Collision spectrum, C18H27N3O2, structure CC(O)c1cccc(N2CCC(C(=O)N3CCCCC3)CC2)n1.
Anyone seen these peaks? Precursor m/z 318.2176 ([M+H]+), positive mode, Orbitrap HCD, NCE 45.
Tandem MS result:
**Big peaks, 30-100%** 187.1228, 215.1178
**Mid-size peaks, 5-30%** 86.0962, 122.0598, 133.0758, 147.0914, 159.0915, 180.1382, 189.1384, 205.1335, 217.1335, 300.2072
**Small peaks, 0-5%** 94.0649, 188.0819, 197.1071, 233.1286
